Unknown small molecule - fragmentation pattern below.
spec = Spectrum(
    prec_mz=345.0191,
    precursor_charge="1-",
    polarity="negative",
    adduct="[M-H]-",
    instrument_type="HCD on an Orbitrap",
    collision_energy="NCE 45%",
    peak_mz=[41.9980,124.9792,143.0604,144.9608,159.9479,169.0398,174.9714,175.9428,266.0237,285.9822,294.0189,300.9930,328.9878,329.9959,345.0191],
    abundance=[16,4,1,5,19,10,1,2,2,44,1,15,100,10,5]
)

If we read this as [M-H]-, the neutral should be 345.0191 + 1.0073 = 346.0264 Da.
Q: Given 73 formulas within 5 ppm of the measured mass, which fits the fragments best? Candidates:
C8H16ClN4O5PS -1.1 ppm, 100%
C9H16Cl2N4O4S -1.6 ppm, 100%
C7H10Cl2F2N8O2 -2.3 ppm, 100%
C16H12ClN2O3P -3.0 ppm, 100%
C17H12Cl2N2O2 -3.5 ppm, 100%
Coverage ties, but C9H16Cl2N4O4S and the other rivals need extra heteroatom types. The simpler C17H12Cl2N2O2 is right (-3.5 ppm; RDBE 12).
Fragment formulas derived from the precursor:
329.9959 C16H8Cl2N2O2-, loss of a methyl radical (CH3)
328.9878 C16H7Cl2N2O2-, loss of CH4
300.9930 C15H7Cl2N2O-, loss of C2H4O
169.0398 C10H5N2O-, loss of C7H6Cl2O
159.9479 C6H2Cl2O-, loss of C11H9N2O
144.9608 C6H3Cl2-, loss of C11H8N2O2
41.9980 CNO-, loss of C16H11Cl2NO; cyanate
Portions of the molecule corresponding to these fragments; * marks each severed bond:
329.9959 *Oc1c(Cl)cc(C(=O)Nc2cccc3ncccc23)cc1Cl
328.9878 *Oc1c(Cl)cc(C(=O)Nc2cccc3ncccc23)cc1Cl
169.0398 *C(=O)Nc1cccc2ncccc12
159.9479 *Oc1c(Cl)cc(*)cc1Cl
Pretty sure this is 3,5-dichloro-4-methoxy-N-(5-quinolinyl)benzamide, C17H12Cl2N2O2, SMILES n1cccc2c(NC(=O)c3cc(Cl)c(OC)c(Cl)c3)cccc12.
